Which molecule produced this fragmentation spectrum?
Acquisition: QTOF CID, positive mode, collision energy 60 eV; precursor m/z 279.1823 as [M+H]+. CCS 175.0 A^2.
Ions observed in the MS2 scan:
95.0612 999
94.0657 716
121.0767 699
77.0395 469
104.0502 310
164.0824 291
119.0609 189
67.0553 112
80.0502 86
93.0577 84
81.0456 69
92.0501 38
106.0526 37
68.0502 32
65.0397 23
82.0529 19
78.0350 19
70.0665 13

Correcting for [M+H]+, the parent compound comes out at 279.1823 - 1.0073 = 278.1750 Da.
Candidates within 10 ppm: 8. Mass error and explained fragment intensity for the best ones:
C11H23FN4O3 -1.4 ppm, 7%
C14H22N4O2 +2.7 ppm, 99%
C12H27N2O3P -3.3 ppm, 6%
C9H23ClN8 +5.8 ppm, 11%
Chosen: C14H22N4O2. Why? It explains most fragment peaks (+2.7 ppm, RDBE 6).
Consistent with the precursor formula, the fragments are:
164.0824 C8H10N3O+, loss of C6H13NO
121.0767 C7H9N2+, loss of C7H14N2O2
119.0609 C7H7N2+, loss of C7H16N2O2
104.0502 C7H6N+, loss of C7H17N3O2
95.0612 C5H7N2+, loss of C9H16N2O2
94.0657 C6H8N+, loss of C8H15N3O2
93.0577 C6H7N+, loss of C8H16N3O2
80.0502 C5H6N+, loss of C9H17N3O2
67.0553 C5H7+, loss of C9H16N4O2
Bond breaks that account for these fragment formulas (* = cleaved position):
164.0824 *C(=O)NC1CCc2[nH]cnc2C1
121.0767 *C1CCc2[nH]cnc2C1
119.0609 *C1CCc2[nH]cnc2C1
Assigned: 3-[(1s,3s)-3-ethoxycyclobutyl]-1-(4,5,6,7-tetrahydro-1H-1,3-benzodiazol-5-yl)urea / C14H22N4O2 / CCOC1CC(NC(=O)NC2CCc3[nH]cnc3C2)C1
